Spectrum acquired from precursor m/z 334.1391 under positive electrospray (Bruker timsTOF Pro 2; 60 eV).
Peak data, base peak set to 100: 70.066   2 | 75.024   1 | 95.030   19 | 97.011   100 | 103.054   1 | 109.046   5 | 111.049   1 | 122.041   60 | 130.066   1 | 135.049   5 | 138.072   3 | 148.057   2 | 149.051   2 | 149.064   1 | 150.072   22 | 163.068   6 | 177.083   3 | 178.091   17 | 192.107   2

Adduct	[M+H]+
Formula	C17H20FN3OS
Smiles	O=C(CN1CCN(c2ccc(F)cc2)CC1)NCc1cccs1
Name	2-[4-(4-fluorophenyl)piperazin-1-yl]-N-[(thiophen-2-yl)methyl]acetamide
